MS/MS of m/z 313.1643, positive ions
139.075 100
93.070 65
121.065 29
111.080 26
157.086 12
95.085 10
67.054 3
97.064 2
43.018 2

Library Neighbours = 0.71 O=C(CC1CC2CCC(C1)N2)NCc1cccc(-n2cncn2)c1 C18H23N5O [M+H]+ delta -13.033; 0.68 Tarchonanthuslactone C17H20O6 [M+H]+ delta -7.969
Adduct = [M+H]+
Candidate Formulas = C16H24O6 (-0.8 ppm), C15H19F3N4 (+2.7 ppm), C17H25FO2S (+3.5 ppm), C17H28OS2 (-3.6 ppm); 16 CHNOPSFCl formulas within 5 ppm
Formula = C16H24O6
Class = Macrolides and analogues
Np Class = Polyketides > Macrolides > Macrolide lactones
Smiles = CC1CCC(O)C=CC(=O)OC(C)CCC(O)C=CC(=O)O1
Name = Pyrenophorol
Reported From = Alternaria radicina, Alternaria alternata
Instrument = Orbitrap ID-X
Collision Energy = 20% (normalized)
